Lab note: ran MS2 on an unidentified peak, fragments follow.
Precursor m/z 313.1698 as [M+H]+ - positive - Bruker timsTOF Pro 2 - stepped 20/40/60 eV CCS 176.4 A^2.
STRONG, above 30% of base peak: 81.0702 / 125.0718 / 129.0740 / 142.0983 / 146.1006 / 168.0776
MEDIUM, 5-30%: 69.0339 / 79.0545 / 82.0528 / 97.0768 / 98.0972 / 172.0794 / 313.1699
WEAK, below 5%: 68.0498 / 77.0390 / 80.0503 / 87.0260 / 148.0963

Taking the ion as [M+H]+, the neutral mass is 313.1698 - 1.0073 = 312.1625 Da.
My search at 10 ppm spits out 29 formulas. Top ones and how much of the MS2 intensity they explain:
C14H24N4O2S +1.7 ppm, 97%
C11H25FN4O3S -2.0 ppm, 69%
C9H19F3N8O -2.8 ppm, 65%
C14H21FN4O3 +8.8 ppm, 73%
C12H23F3N4S +9.5 ppm, 51%
For C14H24N4O2S, m/z 146.1006 corresponds to C7H16NS+; C14H21FN4O3 offers no such fragment.
Selected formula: C14H24N4O2S (error +1.7 ppm, RDBE 5).
Can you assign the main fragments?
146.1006 C7H16NS+, loss of C7H9N3O2
142.0983 C6H12N3O+, loss of C8H13NOS
129.0740 C7H13S+, loss of C7H12N4O2
125.0718 C6H9N2O+, loss of C8H16N2OS
81.0702 C6H9+, loss of C8H16N4O2S
For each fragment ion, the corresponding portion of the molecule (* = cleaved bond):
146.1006 *NC1CCCCC1SC
142.0983 *NCCCc1nc(C)no1
129.0740 *C1CCCCC1SC
125.0718 *CCCc1nc(C)no1
Pretty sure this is CSC1CCCCC1NC(=O)NCCCc1nc(C)no1 - formula checks out as C14H24N4O2S.
